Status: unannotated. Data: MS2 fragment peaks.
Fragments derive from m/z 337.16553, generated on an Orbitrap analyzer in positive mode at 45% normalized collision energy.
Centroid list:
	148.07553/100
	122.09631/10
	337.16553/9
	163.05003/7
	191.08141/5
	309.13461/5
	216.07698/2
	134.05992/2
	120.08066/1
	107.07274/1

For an [M+H]+ ion, the uncharged species has mass 337.16553 - 1.0073 = 336.1583 Da.
Candidates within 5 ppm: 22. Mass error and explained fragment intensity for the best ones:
C9H18F2N10O2 +0.1 ppm, 93%
C19H20N4O2 -1.1 ppm, 100%
C10H22FN8O2P -1.4 ppm, 94%
C14H20F4N4O +2.8 ppm, 85%
C16H21FN4O3 -4.5 ppm, 96%
C19H20N4O2 is favoured by the fragmentation data (-1.1 ppm; RDBE 12).
Assign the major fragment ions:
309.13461 C17H17N4O2+, loss of ethylene (C2H4)
148.07553 C9H10NO+, loss of C10H11N3O
122.09631 C8H12N+, loss of C11H9N3O2
Fragment-to-structure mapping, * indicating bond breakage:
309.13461 *n1cnc2cc(NC(=O)c3ccc(N(C)C)cc3)ccc2c1=O
148.07553 *C(=O)c1ccc(N(C)C)cc1
122.09631 *c1ccc(N(C)C)cc1
So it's CCn1cnc2cc(NC(=O)c3ccc(N(C)C)cc3)ccc2c1=O, which fits C19H20N4O2.
